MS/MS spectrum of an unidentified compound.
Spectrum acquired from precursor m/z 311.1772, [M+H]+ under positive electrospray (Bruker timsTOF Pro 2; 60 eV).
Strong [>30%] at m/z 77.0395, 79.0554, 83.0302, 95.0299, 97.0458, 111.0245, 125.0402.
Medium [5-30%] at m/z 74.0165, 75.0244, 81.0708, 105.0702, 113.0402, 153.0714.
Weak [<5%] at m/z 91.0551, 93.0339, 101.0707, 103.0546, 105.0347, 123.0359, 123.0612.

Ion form [M+H]+; neutral M computed as 311.1772 - 1.0073 = 310.1699.
Mass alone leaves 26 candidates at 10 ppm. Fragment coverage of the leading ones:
C16H23FN2O3 +2.1 ppm, 100%
C19H22N2O2 +5.8 ppm, 67%
C14H20F2N6 -5.9 ppm, 65%
C9H20F2N8O2 +7.1 ppm, 46%
C24H22 -7.2 ppm, 64%
The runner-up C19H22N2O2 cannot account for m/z 83.0302, which C16H23FN2O3 explains as C5H4F+.
Note: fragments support C16H23FN2O3 best. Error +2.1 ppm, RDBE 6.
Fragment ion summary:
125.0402 C7H6FO+, loss of C9H18N2O2
111.0245 C6H4FO+, loss of C10H20N2O2
97.0458 C6H6F+, loss of C10H18N2O3
95.0299 C6H4F+, loss of C10H20N2O3
83.0302 C5H4F+, loss of C11H20N2O3
Possible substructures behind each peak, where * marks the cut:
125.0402 *COc1ccccc1F
111.0245 *Oc1ccccc1F
97.0458 *c1ccccc1F
95.0299 *c1ccccc1F
ID: CC(COc1ccccc1F)NC(=O)NC1CCC(O)CC1  FORMULA: C16H23FN2O3
Spatial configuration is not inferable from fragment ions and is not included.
